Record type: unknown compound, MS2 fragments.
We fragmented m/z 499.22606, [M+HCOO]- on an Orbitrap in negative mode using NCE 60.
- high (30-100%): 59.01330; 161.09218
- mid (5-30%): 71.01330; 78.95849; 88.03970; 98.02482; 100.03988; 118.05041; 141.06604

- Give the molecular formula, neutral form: C17H34N4O10
- Compound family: Organooxygen compounds / Carbohydrates and carbohydrate conjugates
- npclassifier: Carbohydrates > Polyols > Amino cyclitols
- What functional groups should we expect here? alcohol, primary amine, glycoside
- Predicted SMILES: NCC1OC(OC2C(N)CC(N)C(O)C2OC2OC(CO)C(O)C2O)C(N)C(O)C1O
- Name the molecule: ribostamycin
- Source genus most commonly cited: Streptomyces
